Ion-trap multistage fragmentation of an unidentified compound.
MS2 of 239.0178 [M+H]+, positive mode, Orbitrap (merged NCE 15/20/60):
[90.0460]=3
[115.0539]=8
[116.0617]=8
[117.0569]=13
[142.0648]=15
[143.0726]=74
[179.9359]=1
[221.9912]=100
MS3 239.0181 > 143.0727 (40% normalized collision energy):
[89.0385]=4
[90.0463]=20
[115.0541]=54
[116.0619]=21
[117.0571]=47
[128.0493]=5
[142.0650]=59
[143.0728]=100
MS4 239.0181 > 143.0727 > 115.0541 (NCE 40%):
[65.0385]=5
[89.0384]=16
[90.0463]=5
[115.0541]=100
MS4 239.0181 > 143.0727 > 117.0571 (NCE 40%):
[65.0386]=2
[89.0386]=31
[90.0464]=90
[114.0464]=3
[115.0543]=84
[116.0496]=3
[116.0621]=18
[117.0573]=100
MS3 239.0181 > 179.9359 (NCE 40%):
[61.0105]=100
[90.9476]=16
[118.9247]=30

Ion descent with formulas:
C10H12BrN2+ -(BrH3N)-> C10H9N+ -(CH2N)-> C9H7+
C10H12BrN2+ -(BrH3N)-> C10H9N+ -(C2H2)-> C8H7N+
Identify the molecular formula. C10H11BrN2. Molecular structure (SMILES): NCCc1c[nH]c2cc(Br)ccc12. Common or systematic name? 2-(6-bromo-1H-indol-3-yl)ethanamine.
